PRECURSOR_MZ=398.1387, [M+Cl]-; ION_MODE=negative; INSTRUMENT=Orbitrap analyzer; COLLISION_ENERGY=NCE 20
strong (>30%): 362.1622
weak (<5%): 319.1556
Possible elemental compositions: C20H21N5O2 (-0.6 ppm), C11H27ClFN5O5 (+2.3 ppm), C15H21F4N5O (+3.0 ppm); 27 CHNOPSFCl formulas within 5 ppm. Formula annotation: C20H21N5O2. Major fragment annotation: 362.1622 C20H20N5O2-. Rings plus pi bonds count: 13. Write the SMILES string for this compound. CC(C)(C)c1cc(C(=O)Nc2cccc(C(=O)Nc3ccncc3)c2)n[nH]1.
